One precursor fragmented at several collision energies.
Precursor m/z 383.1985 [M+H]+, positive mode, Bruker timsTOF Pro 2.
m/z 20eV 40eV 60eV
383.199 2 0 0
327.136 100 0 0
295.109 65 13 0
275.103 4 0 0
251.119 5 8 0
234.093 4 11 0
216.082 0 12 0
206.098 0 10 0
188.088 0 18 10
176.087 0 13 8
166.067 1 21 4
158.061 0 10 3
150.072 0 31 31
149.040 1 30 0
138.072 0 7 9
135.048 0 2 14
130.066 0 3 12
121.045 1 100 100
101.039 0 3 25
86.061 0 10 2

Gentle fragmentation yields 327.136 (C15H20FN2O5+) as the main ion, while stronger fragmentation makes 121.045 (C8H6F+) the main ion.
{"formula": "C19H27FN2O5", "smiles": "C(C)(C)(C)OC(=O)N1CC(O)(CNC(=O)C(C)(OC)c2ccccc2F)C1", "name": "tert-butyl 3-{[2-(2-fluorophenyl)-2-methoxypropanamido]methyl}-3-hydroxyazetidine-1-carboxylate"}
